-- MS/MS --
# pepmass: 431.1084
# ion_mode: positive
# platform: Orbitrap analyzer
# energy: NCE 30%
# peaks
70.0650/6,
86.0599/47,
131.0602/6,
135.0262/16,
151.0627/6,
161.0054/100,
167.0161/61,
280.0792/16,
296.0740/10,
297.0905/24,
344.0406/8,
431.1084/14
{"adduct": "[M+H]+", "formula": "C21H22N2O4S2", "smiles": "O=C(NCCc1ccc(S(=O)(=O)N2CCOCC2)cc1)c1cc2ccccc2s1"}
